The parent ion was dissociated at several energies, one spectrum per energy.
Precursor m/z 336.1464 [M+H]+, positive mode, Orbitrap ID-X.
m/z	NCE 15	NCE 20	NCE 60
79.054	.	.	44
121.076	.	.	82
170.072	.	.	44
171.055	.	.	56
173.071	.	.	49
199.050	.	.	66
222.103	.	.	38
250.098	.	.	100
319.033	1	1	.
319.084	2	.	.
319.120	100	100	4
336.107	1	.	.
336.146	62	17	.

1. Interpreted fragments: 319.120 C18H15N4O2+, 171.055 C10H7N2O+, 170.072 C10H8N3+, 79.054 C6H7+
2. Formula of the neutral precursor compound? C18H17N5O2
3. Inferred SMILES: Cc1ccc(O)cc1Nc1ccnc(Nc2cccc(C(N)=O)c2)n1
4. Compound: Lck inhibitor 2
